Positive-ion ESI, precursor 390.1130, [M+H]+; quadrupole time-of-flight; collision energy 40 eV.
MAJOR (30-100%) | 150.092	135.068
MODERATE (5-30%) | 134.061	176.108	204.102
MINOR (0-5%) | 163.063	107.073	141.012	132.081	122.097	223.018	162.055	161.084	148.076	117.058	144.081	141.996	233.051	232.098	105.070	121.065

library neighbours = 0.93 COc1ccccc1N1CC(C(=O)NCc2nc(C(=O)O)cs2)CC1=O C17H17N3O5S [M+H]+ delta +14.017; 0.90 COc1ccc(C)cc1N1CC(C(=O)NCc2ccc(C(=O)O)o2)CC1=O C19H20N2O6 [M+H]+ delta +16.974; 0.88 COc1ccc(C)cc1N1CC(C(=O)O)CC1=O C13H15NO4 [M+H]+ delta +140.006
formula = C18H19N3O5S
precursor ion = C18H20N3O5S+
smiles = C(=O)(O)c1csc(CNC(=O)C2CC(=O)N(c3cc(C)ccc3OC)C2)n1
